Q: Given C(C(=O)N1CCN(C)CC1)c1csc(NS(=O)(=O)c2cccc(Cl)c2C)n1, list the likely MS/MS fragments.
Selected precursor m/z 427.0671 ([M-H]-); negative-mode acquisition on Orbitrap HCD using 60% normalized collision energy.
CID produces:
125.0160 100;
188.9780 92;
137.9891 37;
141.0111 3;
57.9753 3
